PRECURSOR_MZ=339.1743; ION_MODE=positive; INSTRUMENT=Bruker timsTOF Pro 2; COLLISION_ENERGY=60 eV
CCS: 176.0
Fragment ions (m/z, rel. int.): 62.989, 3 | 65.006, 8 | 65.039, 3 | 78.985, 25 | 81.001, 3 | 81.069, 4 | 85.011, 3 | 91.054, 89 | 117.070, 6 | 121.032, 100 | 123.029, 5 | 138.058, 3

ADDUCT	[M+H]+
FORMULA	C17H26N2O3S
RDBE	6
GROUPS	urea; benzene ring
SMILES	c1cccc(CC2CCCC2NC(=O)NCCCS(C)(=O)=O)c1
